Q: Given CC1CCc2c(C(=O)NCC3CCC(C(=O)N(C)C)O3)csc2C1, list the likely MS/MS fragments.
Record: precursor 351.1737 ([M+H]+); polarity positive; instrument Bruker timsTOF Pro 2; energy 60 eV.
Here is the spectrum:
Tall [over 30%]: 117.071,151.058 [C9H11S+],179.053 [C10H11OS+]
Medium [5 to 30%]: 91.055,97.011 [C5H5S+],115.055,123.027 [C7H7S+],149.043 [C9H9S+]
